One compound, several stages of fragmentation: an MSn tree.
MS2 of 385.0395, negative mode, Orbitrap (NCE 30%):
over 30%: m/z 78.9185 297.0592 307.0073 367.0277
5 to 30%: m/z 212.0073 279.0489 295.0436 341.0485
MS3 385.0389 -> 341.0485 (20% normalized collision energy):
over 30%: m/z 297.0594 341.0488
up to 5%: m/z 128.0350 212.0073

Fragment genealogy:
C15H18BrN2O5- -(CO2)-> C14H18BrN2O3-
Q: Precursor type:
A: [M-H]-
Q: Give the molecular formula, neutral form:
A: C15H19BrN2O5
Q: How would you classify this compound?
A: Carboxylic acids and derivatives / Amino acids, peptides, and analogues
Q: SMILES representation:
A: O=C(O)CN(CC(=O)O)CC(=O)Nc1c(C)cc(C)c(Br)c1C
Q: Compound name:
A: Mebrofenin
